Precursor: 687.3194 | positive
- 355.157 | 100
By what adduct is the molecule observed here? [2M+Na]+. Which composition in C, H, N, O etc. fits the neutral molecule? C17H21FN4O2. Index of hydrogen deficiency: 9. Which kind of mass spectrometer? Bruker timsTOF Pro 2. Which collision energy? 40 eV. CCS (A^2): 274.0.
